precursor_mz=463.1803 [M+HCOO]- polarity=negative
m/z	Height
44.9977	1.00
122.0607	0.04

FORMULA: C21H24F2N4O3
FRAGMENTS: 122.0607 C7H8NO-
SMILES: O=C(NCc1noc2c1CCCC2)NC1CCCN(Cc2ccc(F)cc2F)C1=O
INSTRUMENT: Orbitrap ID-X
COLLISION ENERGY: 20% (normalized)
